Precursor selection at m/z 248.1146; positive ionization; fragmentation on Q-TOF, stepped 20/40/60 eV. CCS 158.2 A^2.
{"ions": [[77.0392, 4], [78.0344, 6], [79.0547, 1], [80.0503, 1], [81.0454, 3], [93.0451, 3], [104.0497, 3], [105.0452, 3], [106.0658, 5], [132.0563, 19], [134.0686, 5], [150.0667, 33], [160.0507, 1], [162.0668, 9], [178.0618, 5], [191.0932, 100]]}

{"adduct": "[M+H]+", "neutral_mass": "247.1069", "precursor_ion": "C11H14N5O2+", "fragments": "191.0932 C9H11N4O+; 162.0668 C8H8N3O+; 132.0563 C7H6N3+", "formula": "C11H13N5O2", "rdbe": "8", "smiles": "[nH]1nc(C)c2cc(C(=O)N(C)C(=O)NC)cnc12"}
